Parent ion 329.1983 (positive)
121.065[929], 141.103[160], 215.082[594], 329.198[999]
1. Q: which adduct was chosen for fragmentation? [M+H]+
2. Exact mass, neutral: 328.1899
3. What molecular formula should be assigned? C18H24N4O2
4. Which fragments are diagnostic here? 121.065 = methoxybenzyl
5. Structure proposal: c1cc(OC)ccc1Cn1cc(C(=O)N2CCC(CNC)C2)cn1
6. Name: [(1-{1-[(4-methoxyphenyl)methyl]-1H-pyrazole-4-carbonyl}pyrrolidin-3-yl)methyl](methyl)amine
7. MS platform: Bruker timsTOF Pro 2
8. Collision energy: 20 eV
9. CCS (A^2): 187.3
